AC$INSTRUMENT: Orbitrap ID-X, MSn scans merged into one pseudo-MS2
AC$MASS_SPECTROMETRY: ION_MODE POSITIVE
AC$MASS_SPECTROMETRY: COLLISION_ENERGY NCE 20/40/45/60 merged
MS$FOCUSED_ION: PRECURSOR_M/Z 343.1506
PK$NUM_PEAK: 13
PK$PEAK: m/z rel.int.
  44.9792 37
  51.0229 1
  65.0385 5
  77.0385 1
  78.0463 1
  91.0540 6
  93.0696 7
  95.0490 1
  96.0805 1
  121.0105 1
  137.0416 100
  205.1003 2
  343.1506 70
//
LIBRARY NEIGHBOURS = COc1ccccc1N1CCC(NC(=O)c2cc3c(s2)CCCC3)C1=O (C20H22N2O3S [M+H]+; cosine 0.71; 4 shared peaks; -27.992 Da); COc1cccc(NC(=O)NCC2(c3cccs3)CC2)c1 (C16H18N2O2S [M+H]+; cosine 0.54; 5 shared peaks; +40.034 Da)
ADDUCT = [M+H]+
NEUTRAL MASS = 342.1436
CANDIDATE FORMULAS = C16H26N2O2S2 (-0.7 ppm), C16H18N6O3 (-2.1 ppm), C9H24ClN8O2P (-4.4 ppm); 33 CHNOPSFCl formulas within 5 ppm
FORMULA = C16H26N2O2S2
FRAGMENTS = 137.0416 C8H9S+; 93.0696 C7H9+; 91.0540 C7H7+; 65.0385 C5H5+; 44.9792 CHS+
GROUPS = tertiary amine; sulfonamide; thioether; benzene ring; piperidine
SMILES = CCS(=O)(=O)NCC1CCN(Cc2ccccc2SC)CC1
